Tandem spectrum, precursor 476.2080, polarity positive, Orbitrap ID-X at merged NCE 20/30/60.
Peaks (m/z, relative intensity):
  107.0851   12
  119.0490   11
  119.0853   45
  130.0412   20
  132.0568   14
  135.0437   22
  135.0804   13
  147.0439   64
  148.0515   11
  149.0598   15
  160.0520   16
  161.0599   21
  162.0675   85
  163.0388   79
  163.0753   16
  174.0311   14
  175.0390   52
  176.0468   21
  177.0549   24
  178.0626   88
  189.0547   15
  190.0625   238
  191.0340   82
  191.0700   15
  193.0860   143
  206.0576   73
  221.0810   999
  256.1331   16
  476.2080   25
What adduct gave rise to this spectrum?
[M+H]+
What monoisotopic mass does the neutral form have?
475.1995
Fragment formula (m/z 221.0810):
C12H13O4+
Determine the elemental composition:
C28H29NO6
What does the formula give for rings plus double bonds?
15
Substructures:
amide; methoxy; benzene ring
Annotated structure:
O(C)c1cc(C=CC(=O)Nc2ccc(C=Cc3cc(OC)cc(OC)c3)cc2)cc(OC)c1OC
Identify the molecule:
STAT3-IN-1
